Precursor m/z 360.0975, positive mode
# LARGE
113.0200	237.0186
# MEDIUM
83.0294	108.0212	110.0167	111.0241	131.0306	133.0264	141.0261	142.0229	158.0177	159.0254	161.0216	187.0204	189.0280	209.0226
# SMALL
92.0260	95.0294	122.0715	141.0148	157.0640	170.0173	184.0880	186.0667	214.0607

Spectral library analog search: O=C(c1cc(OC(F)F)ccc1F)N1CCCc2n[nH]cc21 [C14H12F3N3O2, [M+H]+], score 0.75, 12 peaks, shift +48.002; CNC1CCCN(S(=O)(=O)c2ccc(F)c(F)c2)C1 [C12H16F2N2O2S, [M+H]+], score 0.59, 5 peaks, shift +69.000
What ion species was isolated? [M+H]+
What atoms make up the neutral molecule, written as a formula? C15H13F4N3O3
Compound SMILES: O=C(c1cc(OC(F)F)cc(OC(F)F)c1)N1CCCc2n[nH]cc21
MS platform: Bruker timsTOF Pro 2
Which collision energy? 60 eV
CCS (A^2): 184.2
